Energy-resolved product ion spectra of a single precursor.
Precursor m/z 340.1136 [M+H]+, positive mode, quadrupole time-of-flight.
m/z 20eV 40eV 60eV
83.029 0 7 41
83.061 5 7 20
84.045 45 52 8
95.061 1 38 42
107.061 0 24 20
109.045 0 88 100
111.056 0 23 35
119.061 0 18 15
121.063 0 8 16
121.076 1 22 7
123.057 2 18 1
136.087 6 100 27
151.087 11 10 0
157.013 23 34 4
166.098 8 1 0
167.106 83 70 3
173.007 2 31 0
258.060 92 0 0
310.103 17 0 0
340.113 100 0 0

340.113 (C15H19FN3O3S+) dominates at low energy and 109.045 (C7H6F+) at high energy.
{"formula": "C15H18FN3O3S", "smiles": "Cc1ccc(F)c(S(=O)(=O)NC2CCOC2c2cnn(C)c2)c1", "name": "2-fluoro-5-methyl-N-[(2R,3S)-2-(1-methyl-1H-pyrazol-4-yl)oxolan-3-yl]benzene-1-sulfonamide"}
